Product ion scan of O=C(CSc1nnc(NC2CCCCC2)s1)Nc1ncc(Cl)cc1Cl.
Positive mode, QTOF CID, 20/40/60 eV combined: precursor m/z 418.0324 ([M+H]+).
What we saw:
short (<5%):
152.1190, 214.0477
medium (5-30%):
83.0856, 98.0350, 142.0690, 173.9797, 174.9832, 180.1140, 418.0334
tall (>30%):
202.9782, 256.0582
CCS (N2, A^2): 198.8
